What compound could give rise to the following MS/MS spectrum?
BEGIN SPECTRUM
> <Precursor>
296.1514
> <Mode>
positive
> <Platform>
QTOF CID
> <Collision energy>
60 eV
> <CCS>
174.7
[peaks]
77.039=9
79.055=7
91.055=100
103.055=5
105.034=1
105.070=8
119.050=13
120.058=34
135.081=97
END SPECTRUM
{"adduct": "[M+H]+", "neutral_mass": "295.1433", "fragments": "135.081 C9H11O+; 119.050 C8H7O+; 105.070 C8H9+; 91.055 C7H7+; 77.039 C6H5+", "formula": "C16H17N5O", "smiles": "COc1ccc(CNc2ncnc3nc(N)ccc23)cc1C"}
